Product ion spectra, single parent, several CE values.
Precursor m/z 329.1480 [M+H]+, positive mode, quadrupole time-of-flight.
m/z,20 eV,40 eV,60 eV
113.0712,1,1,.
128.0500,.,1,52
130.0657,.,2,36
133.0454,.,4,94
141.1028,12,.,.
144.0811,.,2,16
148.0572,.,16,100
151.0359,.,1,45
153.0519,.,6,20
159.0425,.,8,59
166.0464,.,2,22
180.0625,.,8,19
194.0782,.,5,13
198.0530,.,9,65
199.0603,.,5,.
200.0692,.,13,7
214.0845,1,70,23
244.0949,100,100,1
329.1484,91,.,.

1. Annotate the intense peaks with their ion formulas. 244.0949 C12H13F3NO+, 214.0845 C11H11F3N+, 200.0692 C10H9F3N+, 198.0530 C10H7F3N+, 180.0625 C10H8F2N+, 166.0464 C9H6F2N+, 159.0425 C8H6F3+, 151.0359 C9H5F2+
2. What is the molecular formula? C16H19F3N2O2
3. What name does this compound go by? N-cyclopropyl-2-{2-[2-(trifluoromethyl)phenyl]morpholin-4-yl}acetamide
4. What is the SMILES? O=C(CN1CCOC(c2ccccc2C(F)(F)F)C1)NC1CC1
